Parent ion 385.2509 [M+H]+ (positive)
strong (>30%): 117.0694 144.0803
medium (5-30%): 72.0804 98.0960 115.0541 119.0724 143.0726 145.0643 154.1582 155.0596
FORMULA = C20H36N2O3S
NAME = Ibutilide
SMILES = C(CC(O)c1ccc(NS(C)(=O)=O)cc1)CN(CC)CCCCCCC
INSTRUMENT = Orbitrap ID-X
COLLISION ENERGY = NCE 60%
